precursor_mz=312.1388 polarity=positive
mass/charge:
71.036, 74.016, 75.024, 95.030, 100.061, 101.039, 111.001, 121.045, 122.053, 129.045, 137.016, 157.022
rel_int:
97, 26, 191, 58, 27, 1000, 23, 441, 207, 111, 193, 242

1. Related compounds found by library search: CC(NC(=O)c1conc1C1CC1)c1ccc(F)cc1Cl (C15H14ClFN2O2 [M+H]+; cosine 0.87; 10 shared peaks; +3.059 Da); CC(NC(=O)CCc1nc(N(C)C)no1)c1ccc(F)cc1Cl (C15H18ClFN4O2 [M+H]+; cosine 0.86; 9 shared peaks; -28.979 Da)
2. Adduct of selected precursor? [M+H]+
3. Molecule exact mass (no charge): 311.1313
4. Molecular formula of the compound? C14H19ClFN5
5. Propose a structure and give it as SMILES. CC(NCc1nnnn1C(C)(C)C)c1ccc(F)cc1Cl
6. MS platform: Bruker timsTOF Pro 2
7. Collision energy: 60 eV
8. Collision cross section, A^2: 243.9
